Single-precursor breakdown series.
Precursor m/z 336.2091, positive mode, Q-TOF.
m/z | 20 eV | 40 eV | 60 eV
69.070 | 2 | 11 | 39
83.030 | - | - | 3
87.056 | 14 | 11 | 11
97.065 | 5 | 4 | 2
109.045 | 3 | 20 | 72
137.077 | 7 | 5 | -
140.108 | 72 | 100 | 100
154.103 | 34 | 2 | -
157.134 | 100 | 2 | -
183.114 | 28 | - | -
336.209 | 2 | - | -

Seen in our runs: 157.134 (C8H17N2O+) tops the low-energy scan, 140.108 (C8H14NO+) tops the high-energy scan.
1. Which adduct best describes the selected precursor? [M+H]+
2. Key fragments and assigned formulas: 183.114 C9H15N2O2+; 157.134 C8H17N2O+; 154.103 C9H13FN+; 140.108 C8H14NO+; 109.045 C7H6F+; 87.056 C3H7N2O+; 69.070 C5H9+
3. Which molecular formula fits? C18H26FN3O2
4. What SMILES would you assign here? CC(Cc1ccccc1F)NC(=O)NCCNC(=O)C1CCCC1
